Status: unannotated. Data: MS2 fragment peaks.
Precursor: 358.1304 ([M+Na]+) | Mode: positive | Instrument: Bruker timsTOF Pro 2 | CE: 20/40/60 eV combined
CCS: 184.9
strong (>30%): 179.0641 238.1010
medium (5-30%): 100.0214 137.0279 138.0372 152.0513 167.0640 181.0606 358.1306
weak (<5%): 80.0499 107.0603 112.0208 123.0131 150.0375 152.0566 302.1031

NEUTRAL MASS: 335.1416
FRAGMENTS: 238.1010 C11H16N3OS+, 179.0641 C9H11N2S+, 167.0640 C8H11N2S+, 150.0375 C8H8NS+, 138.0372 C7H8NS+, 100.0214 C4H6NS+, 80.0499 C5H6N+
FORMULA: C15H21N5O2S
RDBE: 8
GROUPS: amide; tertiary amine; pyrrolidine; thiazole
SMILES: CCc1nc(CN2CCC(NC(C)=O)(c3nc(C)cs3)C2)no1
